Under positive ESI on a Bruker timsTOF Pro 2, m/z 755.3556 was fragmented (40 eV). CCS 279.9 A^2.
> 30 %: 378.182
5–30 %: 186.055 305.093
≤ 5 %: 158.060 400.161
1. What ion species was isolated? [2M+H]+
2. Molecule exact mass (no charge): 377.1739
3. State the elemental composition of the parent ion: C44H47N6O6+
4. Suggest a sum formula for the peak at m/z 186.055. C11H8NO2+
5. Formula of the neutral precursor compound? C22H23N3O3
6. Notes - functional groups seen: amide, methoxy, benzene ring, pyridine
7. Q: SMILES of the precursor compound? CCN(CC)C(=O)c1ccc(NC(=O)c2ccc3cc(OC)ccc3n2)cc1
